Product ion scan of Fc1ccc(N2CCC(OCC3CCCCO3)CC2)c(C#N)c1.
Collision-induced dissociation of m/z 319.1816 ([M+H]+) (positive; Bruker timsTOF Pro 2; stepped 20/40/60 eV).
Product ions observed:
81.0702  4 = C6H9+ / 95.0294  3 = C6H4F+ / 99.0807  3 = C6H11O+ / 122.0404  12 = C7H5FN+ / 147.0357  10 = C8H4FN2+ / 149.0516  79 = C8H6FN2+
161.0573  4 / 174.0676  3 / 175.0679  6 = C10H8FN2+ / 185.0637  5 = C12H8FN+ / 186.0714  12 = C12H9FN+ / 203.0989  100 = C12H12FN2+
319.1822  57 = C18H24FN2O2+
CCS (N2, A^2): 169.1
